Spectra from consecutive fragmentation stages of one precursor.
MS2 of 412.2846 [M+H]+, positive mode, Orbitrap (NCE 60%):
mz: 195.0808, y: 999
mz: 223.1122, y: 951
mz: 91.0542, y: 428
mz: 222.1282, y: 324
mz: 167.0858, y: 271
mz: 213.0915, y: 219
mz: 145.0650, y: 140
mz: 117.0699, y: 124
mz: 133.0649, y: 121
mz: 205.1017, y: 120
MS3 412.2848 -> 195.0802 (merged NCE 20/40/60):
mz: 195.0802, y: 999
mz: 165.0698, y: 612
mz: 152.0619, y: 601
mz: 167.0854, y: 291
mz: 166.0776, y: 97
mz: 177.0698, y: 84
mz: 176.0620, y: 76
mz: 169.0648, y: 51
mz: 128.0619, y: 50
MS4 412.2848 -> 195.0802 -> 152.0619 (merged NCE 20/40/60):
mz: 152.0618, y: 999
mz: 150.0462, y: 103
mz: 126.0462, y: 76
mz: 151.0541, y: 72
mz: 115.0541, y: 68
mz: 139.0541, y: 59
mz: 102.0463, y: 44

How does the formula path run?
C26H38NO3+ -(C12H27NO2)-> C14H11O+ -(C2H3O)-> C12H8+
1. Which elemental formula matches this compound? C26H37NO3
2. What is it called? Fesoterodine
3. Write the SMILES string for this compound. CC(C)C(=O)Oc1ccc(CO)cc1C(CCN(C(C)C)C(C)C)c1ccccc1
